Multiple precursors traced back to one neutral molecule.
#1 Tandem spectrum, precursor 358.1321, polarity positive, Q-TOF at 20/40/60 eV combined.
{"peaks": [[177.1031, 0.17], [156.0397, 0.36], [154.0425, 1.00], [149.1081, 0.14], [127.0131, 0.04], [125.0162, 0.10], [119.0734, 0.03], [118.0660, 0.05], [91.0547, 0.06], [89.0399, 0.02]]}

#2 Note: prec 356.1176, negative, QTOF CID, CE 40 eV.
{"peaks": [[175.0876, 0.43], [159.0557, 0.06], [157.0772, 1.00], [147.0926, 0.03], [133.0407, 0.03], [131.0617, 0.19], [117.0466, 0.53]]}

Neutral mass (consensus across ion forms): 357.1248 from 358.1321 as [M+H]+; 357.1249 from 356.1176 as [M-H]-
Q: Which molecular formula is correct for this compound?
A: C19H20ClN3O2
Q: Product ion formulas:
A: from the [M-H]- precursor, 175.0876 C10H11N2O-; 159.0557 C9H7N2O-; 157.0772 C10H9N2-; 131.0617 C8H7N2-; 117.0466 C7H5N2-
Q: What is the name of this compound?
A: 4-{2-[(5-chloro-2-methylphenyl)amino]acetyl}-3,3-dimethyl-1,2,3,4-tetrahydroquinoxalin-2-one
Q: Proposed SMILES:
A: Cc1ccc(Cl)cc1NCC(=O)N1c2ccccc2NC(=O)C1(C)C
